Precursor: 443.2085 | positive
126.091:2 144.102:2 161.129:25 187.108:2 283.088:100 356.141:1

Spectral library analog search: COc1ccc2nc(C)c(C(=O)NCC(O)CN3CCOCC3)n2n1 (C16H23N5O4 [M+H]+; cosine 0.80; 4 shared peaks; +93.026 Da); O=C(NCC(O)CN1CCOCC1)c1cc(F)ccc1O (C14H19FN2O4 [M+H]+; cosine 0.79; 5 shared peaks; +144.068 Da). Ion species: [M+H]+. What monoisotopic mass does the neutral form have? 442.2016. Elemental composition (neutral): C23H27FN4O4. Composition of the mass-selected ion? C23H28FN4O4+. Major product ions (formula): 283.088 C16H12FN2O2+, 161.129 C7H17N2O2+. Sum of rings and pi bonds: 12. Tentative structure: Cc1[nH]c(C=C2C(=O)Nc3ccc(F)cc32)c(C)c1C(=O)NCC(O)CN1CCOCC1. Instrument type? Orbitrap ID-X. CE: NCE 30%.
